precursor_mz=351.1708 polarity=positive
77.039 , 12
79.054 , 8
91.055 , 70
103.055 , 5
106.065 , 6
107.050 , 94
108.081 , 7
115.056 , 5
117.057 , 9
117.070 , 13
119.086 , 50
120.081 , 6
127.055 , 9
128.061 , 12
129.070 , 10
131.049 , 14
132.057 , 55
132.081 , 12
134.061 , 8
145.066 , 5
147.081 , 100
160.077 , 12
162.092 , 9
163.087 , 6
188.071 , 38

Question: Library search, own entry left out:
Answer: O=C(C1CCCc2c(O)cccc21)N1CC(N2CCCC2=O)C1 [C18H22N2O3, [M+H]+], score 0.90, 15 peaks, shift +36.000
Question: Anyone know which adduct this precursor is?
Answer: [M+H]+
Question: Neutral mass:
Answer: 350.1630
Question: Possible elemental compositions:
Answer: C14H27F4O3P (+0.4 ppm), C21H22N2O3 (+1.4 ppm), C13H23F5N2O3 (+1.8 ppm), C11H20F2N8O3 (+2.5 ppm); 56 CHNOPSFCl formulas within 10 ppm
Question: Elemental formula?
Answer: C21H22N2O3
Question: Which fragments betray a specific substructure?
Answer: 91.055 = benzyl/tropylium, 77.039 = phenyl
Question: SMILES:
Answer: CN1C(=O)CCc2cc(C(=O)NC3CCCc4c(O)cccc43)ccc21
Question: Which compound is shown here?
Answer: N-(5-hydroxy-1,2,3,4-tetrahydronaphthalen-1-yl)-1-methyl-2-oxo-1,2,3,4-tetrahydroquinoline-6-carboxamide
Question: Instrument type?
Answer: Bruker timsTOF Pro 2
Question: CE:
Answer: 60 eV
Question: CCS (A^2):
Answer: 191.2
